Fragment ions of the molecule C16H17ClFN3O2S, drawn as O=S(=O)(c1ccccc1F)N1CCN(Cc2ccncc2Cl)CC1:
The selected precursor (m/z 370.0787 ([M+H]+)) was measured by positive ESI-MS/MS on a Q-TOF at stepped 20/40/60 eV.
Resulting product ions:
90.0344: 3
97.0766: 6
99.0002: 2
114.0109: 12
119.0610: 3
126.0109: 47
133.0761: 3
140.0267: 2
169.0531: 92
176.1187: 30
210.0798: 3
211.0875: 7
257.0759: 19
370.0800: 100
CCS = 181.9
